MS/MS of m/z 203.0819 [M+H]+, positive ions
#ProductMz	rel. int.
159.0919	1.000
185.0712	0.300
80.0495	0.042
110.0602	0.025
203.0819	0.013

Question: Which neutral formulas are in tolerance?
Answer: C11H10N2O2 (+2.0 ppm), C6H13F3N2S (-2.6 ppm), C8H11FN2O3 (-3.7 ppm)
Question: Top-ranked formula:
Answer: C11H10N2O2
Question: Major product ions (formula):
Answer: 185.0712 C11H9N2O+, 159.0919 C10H11N2+, 80.0495 C5H6N+
Question: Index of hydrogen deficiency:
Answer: 8
Question: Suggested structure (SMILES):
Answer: O=C(O)c1cccn1Cc1ccccn1
Question: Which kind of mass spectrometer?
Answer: Orbitrap ID-X
Question: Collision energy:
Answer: NCE 20
